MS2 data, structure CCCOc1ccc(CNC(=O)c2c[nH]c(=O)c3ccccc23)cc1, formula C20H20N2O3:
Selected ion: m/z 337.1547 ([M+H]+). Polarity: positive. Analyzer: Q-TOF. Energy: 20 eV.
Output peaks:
107.0497[40] "C7H7O+";
149.0966[100] "C10H13O+";
172.0401[23] "C10H6NO2+";
189.0665[6] "C10H9N2O2+";
295.1082[5] "C17H15N2O3+";
337.1556[47] "C20H21N2O3+"
CCS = 191.0
